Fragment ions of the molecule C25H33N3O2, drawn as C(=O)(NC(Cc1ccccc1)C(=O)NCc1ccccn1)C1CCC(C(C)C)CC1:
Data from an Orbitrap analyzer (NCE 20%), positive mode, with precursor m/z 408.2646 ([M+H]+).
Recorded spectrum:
strong (>30%): 109.076
medium (5-30%): 120.081 272.201 300.196 408.265
weak (<5%): 390.254
